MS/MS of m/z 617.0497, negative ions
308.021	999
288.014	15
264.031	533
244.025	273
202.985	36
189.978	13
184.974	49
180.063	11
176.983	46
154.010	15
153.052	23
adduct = [2M-H]-
formula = C11H10F3NO4S
precursor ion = C22H19F6N2O8S2-
smiles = N1(S(=O)(=O)c2ccc(F)c(F)c2F)CCC(C(=O)O)C1
instrument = Bruker timsTOF Pro 2
collision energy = stepped 20/40/60 eV
ccs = 213.9
